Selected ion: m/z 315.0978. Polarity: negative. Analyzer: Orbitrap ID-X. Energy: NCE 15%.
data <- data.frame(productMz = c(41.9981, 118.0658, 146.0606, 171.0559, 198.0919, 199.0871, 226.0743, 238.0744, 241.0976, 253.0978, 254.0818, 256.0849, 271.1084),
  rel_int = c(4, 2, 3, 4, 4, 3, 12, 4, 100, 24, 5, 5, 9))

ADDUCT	[M-H]-
FORMULA	C16H16N2O5
SMILES	CC(NC(=O)c1noc2c1COCC2)(C(=O)O)c1ccccc1
